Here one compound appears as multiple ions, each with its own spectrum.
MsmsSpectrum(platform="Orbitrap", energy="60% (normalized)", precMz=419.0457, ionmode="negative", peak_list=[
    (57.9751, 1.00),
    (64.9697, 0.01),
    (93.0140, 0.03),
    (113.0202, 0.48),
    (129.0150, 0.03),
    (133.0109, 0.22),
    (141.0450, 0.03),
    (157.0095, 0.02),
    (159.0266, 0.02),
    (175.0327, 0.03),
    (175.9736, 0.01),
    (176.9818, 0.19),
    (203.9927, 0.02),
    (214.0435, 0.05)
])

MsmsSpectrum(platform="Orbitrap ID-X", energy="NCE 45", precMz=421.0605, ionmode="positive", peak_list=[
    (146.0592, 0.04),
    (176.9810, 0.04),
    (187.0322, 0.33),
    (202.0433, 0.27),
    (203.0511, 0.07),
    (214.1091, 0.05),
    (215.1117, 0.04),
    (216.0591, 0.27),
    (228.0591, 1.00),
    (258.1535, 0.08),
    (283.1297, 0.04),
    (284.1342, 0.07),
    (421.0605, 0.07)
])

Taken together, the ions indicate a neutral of 420.0530 from 419.0457 as [M-H]-; 420.0532 from 421.0605 as [M+H]+.
FORMULA	C18H14F2N4O2S2
FRAGMENTS	from the [M+H]+ precursor, 228.0591 C12H10N3S+; 216.0591 C11H10N3S+; 202.0433 C10H8N3S+
SMILES	Cc1nn2c(CNS(=O)(=O)c3cc(F)cc(F)c3)c(-c3ccccc3)nc2s1
NAME	3,5-DIFLUORO-N-({2-METHYL-6-PHENYLIMIDAZO[2,1-B][1,3,4]THIADIAZOL-5-YL}METHYL)BENZENE-1-SULFONAMIDE
